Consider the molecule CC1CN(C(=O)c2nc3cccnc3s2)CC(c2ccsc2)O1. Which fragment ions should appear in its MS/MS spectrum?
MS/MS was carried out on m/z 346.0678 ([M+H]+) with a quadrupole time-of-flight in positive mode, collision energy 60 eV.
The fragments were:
short [≤ 5 %]	103.0293 / 125.0062 [C6H5OS+] / 135.0015 [C6H3N2S+] / 136.0218 [C7H6NS+]
medium [5–30 %]	65.0392 [C5H5+] / 84.0450 [C4H6NO+] / 109.0109 [C6H5S+] / 110.9903 [C5H3OS+] / 111.0265 [C6H7S+] / 127.0218 [C6H7OS+] / 134.0058 [C7H4NS+] / 134.0183 [C8H6S+] / 137.0173 [C6H5N2S+]
tall [> 30 %]	85.0112 [C4H5S+] / 97.0112 [C5H5S+] / 99.0268 [C5H7S+]
